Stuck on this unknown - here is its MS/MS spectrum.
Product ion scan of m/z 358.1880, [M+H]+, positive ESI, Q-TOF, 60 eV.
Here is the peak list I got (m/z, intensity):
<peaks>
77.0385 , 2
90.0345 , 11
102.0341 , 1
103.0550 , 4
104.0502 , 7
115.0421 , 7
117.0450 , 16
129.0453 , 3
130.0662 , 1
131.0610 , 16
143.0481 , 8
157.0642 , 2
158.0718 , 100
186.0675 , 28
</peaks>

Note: [M+H]+ assumed; M = 358.1880 - 1.0073 = 357.1807 Da.
Formula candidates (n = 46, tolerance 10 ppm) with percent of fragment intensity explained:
C18H23N5O3 +1.8 ppm, 100%
C16H25F2N5S +2.4 ppm, 87%
C16H20FN9 -5.2 ppm, 87%
C18H23F4N3 -5.8 ppm, 87%
Peak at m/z 186.0675: consistent with C10H8N3O+ from C18H23N5O3, impossible for C16H20FN9.
Note: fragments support C18H23N5O3 best. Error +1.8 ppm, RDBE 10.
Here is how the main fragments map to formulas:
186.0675 C10H8N3O+, loss of C8H16N2O2
158.0718 C9H8N3+, loss of C9H16N2O3
143.0481 C10H7O+, loss of C8H17N5O2
115.0421 C8H5N+, loss of C10H19N4O3
90.0345 C6H4N+, loss of C12H20N4O3
For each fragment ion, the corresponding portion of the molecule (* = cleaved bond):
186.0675 *C(=O)c1ccc(-c2ncn(C)n2)cc1
158.0718 *c1ccc(-c2ncn(C)n2)cc1
Confirmed: COCCN1CCCN(C(=O)c2ccc(-c3ncn(C)n3)cc2)CC1=O (C18H23N5O3).
